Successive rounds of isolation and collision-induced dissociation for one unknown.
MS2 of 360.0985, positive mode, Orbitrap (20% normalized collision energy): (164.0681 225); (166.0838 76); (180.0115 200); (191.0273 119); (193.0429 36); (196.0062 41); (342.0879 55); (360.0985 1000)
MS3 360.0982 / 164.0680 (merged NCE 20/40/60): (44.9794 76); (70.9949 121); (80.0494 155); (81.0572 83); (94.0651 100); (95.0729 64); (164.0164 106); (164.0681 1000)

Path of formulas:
C15H17F3N3O2S+, minus C8H8N2O2S gives C7H9F3N+
adduct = [M+H]+
formula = C15H16F3N3O2S
smiles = N(CC1CCN(CC(F)(F)F)C1)C(=O)c1csc(-c2ccoc2)n1
name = 2-(furan-3-yl)-N-{[1-(2,2,2-trifluoroethyl)pyrrolidin-3-yl]methyl}-1,3-thiazole-4-carboxamide
